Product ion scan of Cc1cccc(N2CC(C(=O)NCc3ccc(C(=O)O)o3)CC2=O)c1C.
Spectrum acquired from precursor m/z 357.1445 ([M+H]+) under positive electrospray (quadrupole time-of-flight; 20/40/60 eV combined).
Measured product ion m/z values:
big peaks [over 30%]: [134.097 [C9H12N+] / 357.145 [C19H21N2O5+]]
mid-size peaks [5 to 30%]: [339.135 [C19H19N2O4+] / 125.024 [C6H5O3+] / 105.070 [C8H9+]]
small peaks [up to 5%]: [188.107 [C12H14NO+] / 224.056 [C10H10NO5+] / 313.156 [C18H21N2O3+]]
Ion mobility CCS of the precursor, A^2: 178.0
